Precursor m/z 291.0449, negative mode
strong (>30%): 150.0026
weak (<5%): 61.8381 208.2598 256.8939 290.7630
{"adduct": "[M-H]-", "formula": "C13H12N2O4S", "precursor_ion": "C13H11N2O4S-", "groups": "carboxylic acid, amide, pyrrolidine, furan, thiazole", "smiles": "O=C(O)C1CCN(C(=O)c2csc(-c3ccoc3)n2)C1", "name": "1-[2-(furan-3-yl)-1,3-thiazole-4-carbonyl]pyrrolidine-3-carboxylic acid", "instrument": "Bruker timsTOF Pro 2", "collision_energy": "40 eV", "ccs": "180.0"}
